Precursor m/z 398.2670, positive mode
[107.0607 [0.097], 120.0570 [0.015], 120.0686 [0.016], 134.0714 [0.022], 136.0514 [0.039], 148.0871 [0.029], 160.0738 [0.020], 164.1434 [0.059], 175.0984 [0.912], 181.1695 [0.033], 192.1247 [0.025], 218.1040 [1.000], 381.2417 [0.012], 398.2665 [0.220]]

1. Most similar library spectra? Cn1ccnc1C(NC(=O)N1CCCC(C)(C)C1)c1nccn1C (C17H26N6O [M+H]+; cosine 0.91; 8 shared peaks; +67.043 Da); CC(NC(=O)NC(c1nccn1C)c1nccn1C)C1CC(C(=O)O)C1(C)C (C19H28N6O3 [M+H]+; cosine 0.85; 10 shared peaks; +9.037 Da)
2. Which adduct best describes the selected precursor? [M+H]+
3. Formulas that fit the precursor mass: C21H31N7O (+1.8 ppm), C18H35N7OS (-6.7 ppm), C20H38F3NOS (-7.3 ppm); 36 CHNOPSFCl formulas within 10 ppm
4. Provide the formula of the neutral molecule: C21H31N7O
5. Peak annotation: 218.1040 C10H12N5O+; 181.1695 C11H21N2+; 175.0984 C9H11N4+; 164.1434 C11H18N+; 136.0514 C6H6N3O+
6. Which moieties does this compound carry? primary amine, urea, imidazole
7. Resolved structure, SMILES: Cn1ccnc1C(NC(=O)NCC1(N)C2CC3CC(C2)CC1C3)c1nccn1C
8. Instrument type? Bruker timsTOF Pro 2
9. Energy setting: 20/40/60 eV combined
10. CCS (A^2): 193.3
